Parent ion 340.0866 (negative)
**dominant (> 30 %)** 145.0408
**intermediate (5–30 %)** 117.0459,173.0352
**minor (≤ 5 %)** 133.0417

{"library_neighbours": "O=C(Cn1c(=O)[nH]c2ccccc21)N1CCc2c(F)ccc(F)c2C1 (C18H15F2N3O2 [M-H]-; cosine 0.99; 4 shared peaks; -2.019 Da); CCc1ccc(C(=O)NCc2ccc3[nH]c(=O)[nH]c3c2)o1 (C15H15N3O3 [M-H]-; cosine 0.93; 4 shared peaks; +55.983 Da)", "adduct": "[M-H]-", "formula": "C18H16ClN3O2", "precursor_ion": "C18H15ClN3O2-", "fragments": "173.0352 C9H5N2O2-; 145.0408 C8H5N2O-; 117.0459 C7H5N2-", "smiles": "O=C(Cn1c(=O)[nH]c2ccccc21)N1CCc2ccc(Cl)cc2C1", "instrument": "Bruker timsTOF Pro 2", "collision_energy": "40 eV", "ccs": "177.0"}
